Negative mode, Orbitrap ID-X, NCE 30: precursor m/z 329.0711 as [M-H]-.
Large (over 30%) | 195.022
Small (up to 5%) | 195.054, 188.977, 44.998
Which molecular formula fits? C15H14N4O3S. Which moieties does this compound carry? amide; pyridine; thiophene; pyrimidine. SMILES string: Cn1c(=O)c2cc(C(=O)NCc3cccnc3)sc2n(C)c1=O.
